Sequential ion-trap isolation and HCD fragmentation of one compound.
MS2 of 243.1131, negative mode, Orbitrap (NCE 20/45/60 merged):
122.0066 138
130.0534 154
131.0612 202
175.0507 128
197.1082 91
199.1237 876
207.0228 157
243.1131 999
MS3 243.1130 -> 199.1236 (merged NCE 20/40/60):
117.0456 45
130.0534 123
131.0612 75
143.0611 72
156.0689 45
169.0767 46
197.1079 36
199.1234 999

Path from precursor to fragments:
C14H15N2O2- -(CO2)-> C13H15N2-
Precursor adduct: [M-H]-
Chemical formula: C14H16N2O2
Write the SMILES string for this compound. O=C(O)C1CCCCC1c1nc2ccccc2[nH]1
